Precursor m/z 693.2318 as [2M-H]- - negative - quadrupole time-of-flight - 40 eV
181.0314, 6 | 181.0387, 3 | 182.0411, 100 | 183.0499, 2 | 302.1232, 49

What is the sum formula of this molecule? C18H21NO4S. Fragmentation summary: 302.1232 C17H20NO2S-; 182.0411 C9H10O2S-; 181.0314 C9H9O2S-. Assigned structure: CCN(c1ccccc1)S(=O)(=O)c1ccc(C(C)(C)C(=O)O)cc1. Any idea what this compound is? 2-{4-[ethyl(phenyl)sulfamoyl]phenyl}-2-methylpropanoic acid.
